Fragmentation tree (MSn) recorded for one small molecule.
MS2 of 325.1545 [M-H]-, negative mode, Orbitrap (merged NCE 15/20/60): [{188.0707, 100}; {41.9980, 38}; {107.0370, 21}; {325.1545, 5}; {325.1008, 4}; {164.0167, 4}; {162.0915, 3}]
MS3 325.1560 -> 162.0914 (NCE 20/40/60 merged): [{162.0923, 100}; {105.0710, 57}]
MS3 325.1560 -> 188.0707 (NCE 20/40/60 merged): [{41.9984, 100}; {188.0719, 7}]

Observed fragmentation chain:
C19H21N2O3- -(C9H9NO2)-> C10H12NO-
C19H21N2O3- -(C8H11NO)-> C11H10NO2-
What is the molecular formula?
C19H22N2O3
SMILES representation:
CCOc1ccc(NC(=O)NCC2(O)Cc3ccccc3C2)cc1
